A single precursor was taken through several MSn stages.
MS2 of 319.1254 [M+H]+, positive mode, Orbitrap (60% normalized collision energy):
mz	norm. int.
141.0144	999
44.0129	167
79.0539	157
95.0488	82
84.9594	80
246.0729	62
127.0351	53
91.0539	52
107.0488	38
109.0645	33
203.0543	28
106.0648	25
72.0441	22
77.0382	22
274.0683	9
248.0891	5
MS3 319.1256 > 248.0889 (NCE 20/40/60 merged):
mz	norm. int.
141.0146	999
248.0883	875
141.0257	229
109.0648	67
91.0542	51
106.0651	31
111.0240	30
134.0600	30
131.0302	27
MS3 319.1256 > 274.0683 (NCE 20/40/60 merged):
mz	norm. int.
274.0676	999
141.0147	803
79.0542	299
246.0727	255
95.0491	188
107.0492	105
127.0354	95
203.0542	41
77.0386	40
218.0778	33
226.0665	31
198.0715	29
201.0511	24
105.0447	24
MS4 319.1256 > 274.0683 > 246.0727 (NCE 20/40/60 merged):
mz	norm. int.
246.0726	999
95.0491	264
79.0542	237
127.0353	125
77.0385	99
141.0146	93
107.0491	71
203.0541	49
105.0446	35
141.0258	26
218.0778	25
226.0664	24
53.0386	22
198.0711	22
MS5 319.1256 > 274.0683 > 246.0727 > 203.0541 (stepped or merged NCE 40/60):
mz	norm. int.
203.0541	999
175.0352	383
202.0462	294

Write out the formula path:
C17H17F2N2O2+ -(C3H5NO)-> C14H12F2NO+
C17H17F2N2O2+ -(C2H7N)-> C15H10F2NO2+ -(CO)-> C14H10F2NO+ -(C2H3O)-> C12H7F2N+
FORMULA: C17H16F2N2O2
SMILES: CCNC(=O)c1ccc(C)c(NC(=O)c2cccc(F)c2F)c1
